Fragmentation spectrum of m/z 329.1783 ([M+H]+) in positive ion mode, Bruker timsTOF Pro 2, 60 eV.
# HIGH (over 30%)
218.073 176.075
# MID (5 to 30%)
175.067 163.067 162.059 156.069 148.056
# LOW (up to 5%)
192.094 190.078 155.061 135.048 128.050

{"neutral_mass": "328.1699", "precursor_ion": "C18H22FN4O+", "fragments": "218.073 C11H9FN3O+, 176.075 C10H9FN2+, 175.067 C10H8FN2+, 162.059 C9H7FN2+, 156.069 C10H8N2+", "formula": "C18H21FN4O", "rdbe": "10", "groups": "urea, benzene ring, imidazole, aryl fluoride", "smiles": "c1(CNC(=O)NC(C2CC2)C2CC2)ccc(-n2ccnc2)c(F)c1"}
